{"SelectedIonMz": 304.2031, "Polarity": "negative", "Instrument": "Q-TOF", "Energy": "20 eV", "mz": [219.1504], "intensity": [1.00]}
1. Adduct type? [M-H]-
2. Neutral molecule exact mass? 305.2103
3. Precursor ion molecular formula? C17H26N3O2-
4. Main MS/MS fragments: 219.1504 C13H19N2O-
5. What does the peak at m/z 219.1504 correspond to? C13H19N2O-
6. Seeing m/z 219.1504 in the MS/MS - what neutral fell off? C4H7NO
7. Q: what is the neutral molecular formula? C17H27N3O2
8. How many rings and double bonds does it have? 6
9. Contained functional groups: amide; urea; benzene ring
10. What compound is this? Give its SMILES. CCCNC(=O)NC(C)(C)C(=O)NCCCc1ccccc1
